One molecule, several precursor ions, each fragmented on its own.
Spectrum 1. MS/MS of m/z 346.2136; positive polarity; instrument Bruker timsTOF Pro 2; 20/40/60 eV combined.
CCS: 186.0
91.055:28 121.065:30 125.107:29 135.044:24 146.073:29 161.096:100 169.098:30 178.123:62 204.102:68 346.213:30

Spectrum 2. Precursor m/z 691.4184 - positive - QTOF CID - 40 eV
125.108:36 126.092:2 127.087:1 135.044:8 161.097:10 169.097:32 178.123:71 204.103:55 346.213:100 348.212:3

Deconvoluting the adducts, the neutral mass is 345.2063 from 346.2136 as [M+H]+, 345.2056 from 691.4184 as [2M+H]+.
FORMULA	C19H27N3O3
FRAGMENTS	from the [M+H]+ precursor, 204.102 C12H14NO2+; 178.123 C11H16NO+; 169.098 C8H13N2O2+; 161.096 C11H13O+; 121.065 C8H9O+
SMILES	N1(C(=O)NC2CCN(C(C)=O)CC2)CCC(c2ccc(OC)cc2)C1
